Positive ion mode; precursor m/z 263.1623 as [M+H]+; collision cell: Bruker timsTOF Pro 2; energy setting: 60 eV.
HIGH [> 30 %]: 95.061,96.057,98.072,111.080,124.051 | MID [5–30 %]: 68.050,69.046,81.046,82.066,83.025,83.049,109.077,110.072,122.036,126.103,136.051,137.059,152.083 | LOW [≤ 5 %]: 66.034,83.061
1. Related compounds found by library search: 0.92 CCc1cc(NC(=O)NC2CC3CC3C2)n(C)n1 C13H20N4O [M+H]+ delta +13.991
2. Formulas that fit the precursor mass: C9H19FN6O2 (-1.3 ppm), C12H18N6O (+3.1 ppm), C14H24F2S (-6.3 ppm), C11H22N2O5 (+8.2 ppm); 12 CHNOPSFCl formulas within 10 ppm
3. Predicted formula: C12H18N6O
4. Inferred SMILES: CCc1cc(NC(=O)NCc2c[nH]nc2C)n(C)n1
